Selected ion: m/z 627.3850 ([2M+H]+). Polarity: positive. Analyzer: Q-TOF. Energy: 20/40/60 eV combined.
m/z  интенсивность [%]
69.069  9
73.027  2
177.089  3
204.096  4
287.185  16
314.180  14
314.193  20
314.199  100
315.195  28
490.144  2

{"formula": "C17H23N5O", "fragments": "314.199 C17H24N5O+; 69.069 C5H9+", "groups": "amide, pyridine, long alkyl chain", "smiles": "CN(C(=O)c1ccnc(-n2cncn2)c1)C1CCCCCCC1"}
